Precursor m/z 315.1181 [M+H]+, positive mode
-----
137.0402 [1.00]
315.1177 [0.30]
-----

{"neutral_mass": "314.1100", "formula": "C14H19FN2O3S", "groups": "amide; sulfonamide; benzene ring; piperazine; aryl fluoride", "smiles": "Cc1ccc(F)c(C(=O)N2CCN(S(C)(=O)=O)C(C)C2)c1", "instrument": "Bruker timsTOF Pro 2", "collision_energy": "20 eV", "ccs": "165.0"}
